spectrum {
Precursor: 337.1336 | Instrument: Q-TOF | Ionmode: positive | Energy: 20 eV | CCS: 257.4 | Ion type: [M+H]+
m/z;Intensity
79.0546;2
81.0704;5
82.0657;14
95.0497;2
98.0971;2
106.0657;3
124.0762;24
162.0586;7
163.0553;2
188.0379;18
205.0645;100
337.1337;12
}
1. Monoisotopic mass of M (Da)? 336.1256
2. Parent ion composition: C15H21N4O3S+
3. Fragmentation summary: 162.0586 C6H12NO2S+, 82.0657 C5H8N+, 81.0704 C6H9+
4. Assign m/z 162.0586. C6H12NO2S+
5. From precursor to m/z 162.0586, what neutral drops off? C9H9N3O
6. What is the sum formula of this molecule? C15H20N4O3S
7. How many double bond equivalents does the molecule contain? 8
8. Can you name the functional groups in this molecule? sulfonamide; benzene ring; piperidine
9. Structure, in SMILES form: Cc1ccc(-c2noc(N3CCC(CS(N)(=O)=O)CC3)n2)cc1
